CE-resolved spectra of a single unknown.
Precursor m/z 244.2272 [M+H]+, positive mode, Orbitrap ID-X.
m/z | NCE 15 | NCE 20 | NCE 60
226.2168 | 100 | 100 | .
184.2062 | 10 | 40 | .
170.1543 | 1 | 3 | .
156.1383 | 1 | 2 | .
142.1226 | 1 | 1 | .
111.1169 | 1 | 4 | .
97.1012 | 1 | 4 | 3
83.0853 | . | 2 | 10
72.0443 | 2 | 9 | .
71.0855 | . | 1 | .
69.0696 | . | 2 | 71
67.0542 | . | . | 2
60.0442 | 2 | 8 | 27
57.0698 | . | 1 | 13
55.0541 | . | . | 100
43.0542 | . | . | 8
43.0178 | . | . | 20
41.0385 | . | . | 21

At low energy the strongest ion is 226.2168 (C14H28NO+), but at high energy 55.0541 (C4H7+) outgrows it.
Which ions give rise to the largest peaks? 226.2168 C14H28NO+; 184.2062 C12H26N+; 83.0853 C6H11+; 69.0696 C5H9+; 60.0442 C2H6NO+; 57.0698 C4H9+; 55.0541 C4H7+; 43.0178 C2H3O+
What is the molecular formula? C14H29NO2
What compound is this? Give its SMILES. C(CCCCCCCCC(C)(C)O)NC(C)=O
Library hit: N-(10-hydroxy-10-methylundecyl)acetamide
